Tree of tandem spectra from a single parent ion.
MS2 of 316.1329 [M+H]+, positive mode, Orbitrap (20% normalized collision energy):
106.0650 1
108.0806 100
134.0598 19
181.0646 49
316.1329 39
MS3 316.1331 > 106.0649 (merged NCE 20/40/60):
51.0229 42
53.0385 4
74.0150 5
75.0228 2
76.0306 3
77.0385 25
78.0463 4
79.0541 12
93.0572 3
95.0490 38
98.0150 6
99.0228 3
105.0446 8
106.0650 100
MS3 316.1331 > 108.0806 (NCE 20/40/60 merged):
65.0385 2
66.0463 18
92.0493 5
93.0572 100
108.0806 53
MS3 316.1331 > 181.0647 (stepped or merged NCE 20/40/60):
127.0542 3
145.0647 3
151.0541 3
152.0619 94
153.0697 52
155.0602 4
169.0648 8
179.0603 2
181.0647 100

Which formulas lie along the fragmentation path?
C21H18NO2+ -(C14H10O2)-> C7H8N+
C21H18NO2+ -(C14H8O2)-> C7H10N+
C21H18NO2+ -(C8H9NO)-> C13H9O+
Q: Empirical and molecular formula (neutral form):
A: C21H17NO2
Q: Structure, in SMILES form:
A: CN(C(=O)Cc1coc2ccc3ccccc3c12)c1ccccc1
